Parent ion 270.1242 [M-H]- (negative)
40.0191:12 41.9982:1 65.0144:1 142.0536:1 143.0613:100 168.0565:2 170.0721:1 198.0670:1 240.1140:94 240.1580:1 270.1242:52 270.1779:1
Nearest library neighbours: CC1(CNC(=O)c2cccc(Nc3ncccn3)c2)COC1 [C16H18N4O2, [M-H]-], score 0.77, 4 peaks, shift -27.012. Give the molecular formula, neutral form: C15H17N3O2. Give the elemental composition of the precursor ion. C15H16N3O2-. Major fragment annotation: 240.1140 C14H14N3O-, 143.0613 C9H7N2-, 40.0191 C2H2N-. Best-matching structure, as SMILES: CC1(CNC(=O)c2cnc(-c3ccccc3)[nH]2)COC1. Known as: N-[(3-methyloxetan-3-yl)methyl]-2-phenyl-1H-imidazole-4-carboxamide. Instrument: Orbitrap ID-X, MSn scans merged into one pseudo-MS2. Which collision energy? stepped or merged NCE 20/30/40/60.
